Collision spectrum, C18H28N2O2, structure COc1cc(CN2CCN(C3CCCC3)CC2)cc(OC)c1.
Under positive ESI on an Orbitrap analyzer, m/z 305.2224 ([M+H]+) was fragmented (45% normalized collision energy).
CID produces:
Peak m/z | 151.075 | 153.139 | 98.096 | 85.076 | 305.223 | 110.096 | 56.049 | 237.160 | 91.054 | 121.065 | 112.112
I(rel) | 100 | 13 | 9 | 6 | 4 | 3 | 3 | 3 | 3 | 2 | 2
ion | C9H11O2+ | C9H17N2+ | C6H12N+ | C4H9N2+ | C18H29N2O2+ | C7H12N+ | C3H6N+ | C13H21N2O2+ | C7H7+ | C8H9O+ | C7H14N+
